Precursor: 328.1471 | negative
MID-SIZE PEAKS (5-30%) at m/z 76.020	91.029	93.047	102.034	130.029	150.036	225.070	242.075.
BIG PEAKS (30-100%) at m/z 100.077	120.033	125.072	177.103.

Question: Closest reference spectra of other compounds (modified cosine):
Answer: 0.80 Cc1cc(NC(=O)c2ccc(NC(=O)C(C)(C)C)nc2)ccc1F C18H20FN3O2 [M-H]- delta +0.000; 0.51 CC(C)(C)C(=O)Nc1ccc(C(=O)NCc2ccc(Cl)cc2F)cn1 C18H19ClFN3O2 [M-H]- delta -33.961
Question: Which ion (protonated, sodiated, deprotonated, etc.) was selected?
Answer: [M-H]-
Question: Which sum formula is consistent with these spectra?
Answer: C18H20FN3O2
Question: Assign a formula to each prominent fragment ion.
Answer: 177.103 C10H13N2O-, 150.036 C8H5FNO-, 120.033 C6H4N2O-, 100.077 C5H10NO-, 76.020 C5H2N-
Question: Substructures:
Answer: amide, benzene ring, pyridine, aryl fluoride
Question: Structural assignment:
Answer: Cc1ccc(F)cc1NC(=O)c1ccc(NC(=O)C(C)(C)C)nc1
Question: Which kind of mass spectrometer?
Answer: Bruker timsTOF Pro 2
Question: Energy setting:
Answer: 60 eV
Question: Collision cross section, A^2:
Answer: 189.3
